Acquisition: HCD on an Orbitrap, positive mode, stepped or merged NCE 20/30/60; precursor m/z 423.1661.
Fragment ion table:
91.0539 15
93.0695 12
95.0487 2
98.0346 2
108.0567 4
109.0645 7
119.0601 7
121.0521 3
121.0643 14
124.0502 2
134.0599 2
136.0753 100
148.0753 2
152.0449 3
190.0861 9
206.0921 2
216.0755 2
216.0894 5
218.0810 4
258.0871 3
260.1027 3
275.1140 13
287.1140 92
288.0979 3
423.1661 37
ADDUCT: [M+H]+
FORMULA: C22H22N4O5
SMILES: COc1ccc(N2CC(c3nnc(NC(=O)COc4ccc(C)cc4)o3)CC2=O)cc1
